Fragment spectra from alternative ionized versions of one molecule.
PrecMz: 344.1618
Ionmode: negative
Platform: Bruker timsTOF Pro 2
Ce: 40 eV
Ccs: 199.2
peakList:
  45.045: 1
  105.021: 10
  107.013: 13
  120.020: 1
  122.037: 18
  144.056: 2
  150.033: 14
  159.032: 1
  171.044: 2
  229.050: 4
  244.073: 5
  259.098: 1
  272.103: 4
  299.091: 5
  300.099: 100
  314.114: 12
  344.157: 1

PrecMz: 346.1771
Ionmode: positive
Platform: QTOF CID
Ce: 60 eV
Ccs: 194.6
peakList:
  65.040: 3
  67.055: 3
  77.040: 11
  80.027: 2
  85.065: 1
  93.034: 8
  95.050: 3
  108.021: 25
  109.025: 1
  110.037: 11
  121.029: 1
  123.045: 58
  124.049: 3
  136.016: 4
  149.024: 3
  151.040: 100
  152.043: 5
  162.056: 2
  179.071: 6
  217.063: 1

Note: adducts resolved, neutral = 345.1691 from 344.1618 as [M-H]-; 345.1698 from 346.1771 as [M+H]+.
Formula	C18H23N3O4
Fragments	from the [M+H]+ precursor, 179.071 C10H11O3+; 151.040 C8H7O3+; 123.045 C7H7O2+; 93.034 C6H5O+; 77.040 C6H5+
Smiles	CCOc1ccc(C(=O)Nc2cnn(CC3CCCO3)c2)cc1OC
